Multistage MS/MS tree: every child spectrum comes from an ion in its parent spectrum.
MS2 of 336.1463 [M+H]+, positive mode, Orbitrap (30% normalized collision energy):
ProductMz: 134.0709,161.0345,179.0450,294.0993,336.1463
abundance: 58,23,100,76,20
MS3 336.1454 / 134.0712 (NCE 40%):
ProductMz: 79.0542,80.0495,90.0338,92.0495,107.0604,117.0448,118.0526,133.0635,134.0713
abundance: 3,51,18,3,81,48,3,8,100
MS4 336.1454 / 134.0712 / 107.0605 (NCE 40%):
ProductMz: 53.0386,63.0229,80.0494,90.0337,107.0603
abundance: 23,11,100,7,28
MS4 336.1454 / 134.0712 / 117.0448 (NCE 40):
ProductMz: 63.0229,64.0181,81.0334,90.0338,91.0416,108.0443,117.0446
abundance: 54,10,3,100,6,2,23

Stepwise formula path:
C18H18N5O2+, minus C11H10N2O2 gives C7H8N3+, minus CHN gives C6H7N2+
C18H18N5O2+, minus C11H10N2O2 gives C7H8N3+, minus H3N gives C7H5N2+
Anyone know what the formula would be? C18H17N5O2. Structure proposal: CC(C)n1ncc2ccc(NC(=O)c3cc(-c4ccco4)[nH]n3)cc21. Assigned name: 5-(furan-2-yl)-N-[1-(propan-2-yl)-1H-indazol-6-yl]-1H-pyrazole-3-carboxamide.
